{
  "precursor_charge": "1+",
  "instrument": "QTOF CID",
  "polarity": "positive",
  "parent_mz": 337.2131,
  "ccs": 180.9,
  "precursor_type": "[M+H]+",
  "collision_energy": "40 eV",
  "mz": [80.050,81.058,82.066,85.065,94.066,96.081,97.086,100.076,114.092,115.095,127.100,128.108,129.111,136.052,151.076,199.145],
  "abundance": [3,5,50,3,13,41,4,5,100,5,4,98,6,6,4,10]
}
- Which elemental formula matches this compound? C18H28N2O4
- Key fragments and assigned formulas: 128.108 C7H14NO+, 114.092 C6H12NO+, 82.066 C5H8N+
- Compound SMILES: COc1cc(C)ccc1OCC(=O)N(C)CC1CC(OC)CN1C
